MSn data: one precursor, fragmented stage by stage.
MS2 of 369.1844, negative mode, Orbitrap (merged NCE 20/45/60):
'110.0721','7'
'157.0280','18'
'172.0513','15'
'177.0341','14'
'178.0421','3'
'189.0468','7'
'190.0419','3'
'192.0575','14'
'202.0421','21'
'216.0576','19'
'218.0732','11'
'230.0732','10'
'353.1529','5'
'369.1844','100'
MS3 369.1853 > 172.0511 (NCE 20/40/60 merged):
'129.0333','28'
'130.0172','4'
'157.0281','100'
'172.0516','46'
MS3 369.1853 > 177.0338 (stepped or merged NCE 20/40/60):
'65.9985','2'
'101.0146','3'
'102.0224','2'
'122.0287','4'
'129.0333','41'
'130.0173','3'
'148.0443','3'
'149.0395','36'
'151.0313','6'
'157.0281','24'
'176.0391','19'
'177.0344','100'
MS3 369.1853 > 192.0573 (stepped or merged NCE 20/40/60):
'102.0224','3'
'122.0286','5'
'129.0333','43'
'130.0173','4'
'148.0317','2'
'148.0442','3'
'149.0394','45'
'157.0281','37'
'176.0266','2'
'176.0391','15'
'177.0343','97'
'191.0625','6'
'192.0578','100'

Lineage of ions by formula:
C19H22FN6O- -(C10H16FN3)-> C9H6N3O-
C19H22FN6O- -(C10H15N3)-> C9H7FN3O-
What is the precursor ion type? [M-H]-. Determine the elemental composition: C19H23FN6O. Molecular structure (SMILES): COc1ccc2c(NC3CCCN(c4cc(C)nn4C)C3)ncnc2c1F.
